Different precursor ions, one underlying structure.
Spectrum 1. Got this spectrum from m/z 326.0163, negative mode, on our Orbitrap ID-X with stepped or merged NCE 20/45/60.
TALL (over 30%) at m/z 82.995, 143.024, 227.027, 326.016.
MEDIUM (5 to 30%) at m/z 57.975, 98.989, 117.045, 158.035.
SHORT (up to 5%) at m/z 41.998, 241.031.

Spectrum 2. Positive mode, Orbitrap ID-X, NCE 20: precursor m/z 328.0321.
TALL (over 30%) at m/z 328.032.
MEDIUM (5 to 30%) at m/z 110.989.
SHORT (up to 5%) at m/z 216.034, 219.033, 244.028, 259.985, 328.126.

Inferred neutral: 327.0236 from 326.0163 as [M-H]-, 327.0248 from 328.0321 as [M+H]+
- Chemical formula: C14H9N5OS2
- Major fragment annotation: from the [M-H]- precursor, 82.995 C4H3S-, 41.998 CNO-
- What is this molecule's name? N-[4-([1,2,4]triazolo[3,4-b][1,3,4]thiadiazol-6-yl)phenyl]thiophene-2-carboxamide
- Annotated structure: O=C(Nc1ccc(-c2nn3cnnc3s2)cc1)c1cccs1
